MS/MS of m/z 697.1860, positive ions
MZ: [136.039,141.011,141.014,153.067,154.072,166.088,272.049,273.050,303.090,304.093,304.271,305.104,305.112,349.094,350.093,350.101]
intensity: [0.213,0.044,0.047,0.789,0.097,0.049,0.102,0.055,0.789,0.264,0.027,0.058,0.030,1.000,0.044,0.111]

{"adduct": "[2M+H]+", "formula": "C17H17ClN2O4", "fragments": "349.094 C17H18ClN2O4+; 303.090 C16H16ClN2O2+; 153.067 C7H9N2O2+; 141.011 C7H6ClO+; 136.039 C7H6NO2+", "smiles": "CCC(NC(=O)c1ccc(=O)n(C)c1)(C(=O)O)c1ccc(Cl)cc1", "instrument": "Bruker timsTOF Pro 2", "collision_energy": "60 eV", "ccs": "289.3"}
